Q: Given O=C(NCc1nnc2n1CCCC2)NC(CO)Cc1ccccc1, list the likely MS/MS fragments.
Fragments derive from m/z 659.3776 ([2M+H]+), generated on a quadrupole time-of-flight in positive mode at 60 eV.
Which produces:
**above 30% of base peak** 136.0883 [C7H10N3+]; 153.1148 [C7H13N4+]; 179.0939 [C8H11N4O+]
**below 5%** 154.1223; 312.1827 [C17H22N5O+]; 330.1911 [C17H24N5O2+]
Collision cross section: 245.1
